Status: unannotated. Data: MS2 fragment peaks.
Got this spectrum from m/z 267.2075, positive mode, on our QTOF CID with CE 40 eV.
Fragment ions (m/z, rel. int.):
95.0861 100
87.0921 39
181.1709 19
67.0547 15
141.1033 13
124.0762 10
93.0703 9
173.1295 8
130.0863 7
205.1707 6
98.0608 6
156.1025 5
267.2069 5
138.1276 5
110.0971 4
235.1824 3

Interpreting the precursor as [M+H]+ gives M = 267.2075 - 1.0073, i.e. 266.2002 Da.
Formula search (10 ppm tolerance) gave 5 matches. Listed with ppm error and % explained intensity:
C8H26N8S +0.4 ppm, 18%
C12H27FN2O3 -1.3 ppm, 19%
C15H26N2O2 +3.0 ppm, 100%
C10H27ClN6 +6.2 ppm, 16%
C8H23FN8O +8.8 ppm, 28%
Fragment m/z 181.1709 (C11H21N2+) is derivable from C15H26N2O2 only; C8H23FN8O lacks the atoms for it.
C15H26N2O2 explains the most fragment signal, so it is taken as the formula (+3.0 ppm, 4 rings plus double bonds).
Candidate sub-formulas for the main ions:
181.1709 C11H21N2+, loss of C4H6O2
141.1033 C7H13N2O+, loss of C8H14O
124.0762 C7H10NO+, loss of C8H17NO
95.0861 C7H11+, loss of C8H16N2O2
93.0703 C7H9+, loss of C8H18N2O2
87.0921 C4H11N2+, loss of C11H16O2
67.0547 C5H7+, loss of C10H20N2O2
Our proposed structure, COCCC(=O)N1CCN(C2CC3CCC2C3)CC1, matches the formula C15H26N2O2.
Stereoisomers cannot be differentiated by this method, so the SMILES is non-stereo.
